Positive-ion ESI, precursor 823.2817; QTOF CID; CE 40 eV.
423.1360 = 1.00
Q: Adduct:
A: [2M+Na]+
Q: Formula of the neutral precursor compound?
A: C21H24N2O4S
